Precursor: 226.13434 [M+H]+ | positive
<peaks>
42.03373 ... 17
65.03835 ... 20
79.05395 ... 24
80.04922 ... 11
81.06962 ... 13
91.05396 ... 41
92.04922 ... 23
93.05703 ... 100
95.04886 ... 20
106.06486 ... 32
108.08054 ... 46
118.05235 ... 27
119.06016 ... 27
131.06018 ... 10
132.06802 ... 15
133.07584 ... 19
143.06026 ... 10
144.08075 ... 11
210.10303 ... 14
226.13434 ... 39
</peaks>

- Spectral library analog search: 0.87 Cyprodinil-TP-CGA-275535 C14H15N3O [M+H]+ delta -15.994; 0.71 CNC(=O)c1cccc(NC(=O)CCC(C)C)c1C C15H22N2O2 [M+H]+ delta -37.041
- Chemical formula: C14H15N3
- Parent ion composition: C14H16N3+
- Which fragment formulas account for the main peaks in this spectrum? 210.10303 C13H12N3+; 133.07584 C8H9N2+; 132.06802 C8H8N2+; 119.06016 C7H7N2+; 118.05235 C7H6N2+; 93.05703 C6H7N+; 92.04922 C6H6N+; 79.05395 C6H7+
- What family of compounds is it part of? Benzene and substituted derivatives / Aniline and substituted anilines
- Chemical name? Cyprodinil
- Best-matching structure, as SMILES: Cc1cc(C2CC2)nc(Nc2ccccc2)n1
- MS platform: Orbitrap ID-X
- CE: NCE 60%
